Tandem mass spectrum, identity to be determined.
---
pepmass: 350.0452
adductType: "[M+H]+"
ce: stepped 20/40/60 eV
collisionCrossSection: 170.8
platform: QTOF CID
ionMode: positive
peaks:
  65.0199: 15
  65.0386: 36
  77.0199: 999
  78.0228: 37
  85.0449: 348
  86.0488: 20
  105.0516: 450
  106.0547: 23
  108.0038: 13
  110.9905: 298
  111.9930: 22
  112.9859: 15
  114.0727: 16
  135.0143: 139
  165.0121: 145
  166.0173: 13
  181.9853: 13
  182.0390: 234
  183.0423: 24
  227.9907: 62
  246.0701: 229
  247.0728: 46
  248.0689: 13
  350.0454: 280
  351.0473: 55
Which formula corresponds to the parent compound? C12H13F2N3O3S2
Detected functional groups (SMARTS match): sulfonamide, thiophene
Deduced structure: CC1(CS(=O)(=O)NCc2noc(-c3cccs3)n2)CC1(F)F
Substance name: 1-(2,2-difluoro-1-methylcyclopropyl)-N-{[5-(thiophen-2-yl)-1,2,4-oxadiazol-3-yl]methyl}methanesulfonamide
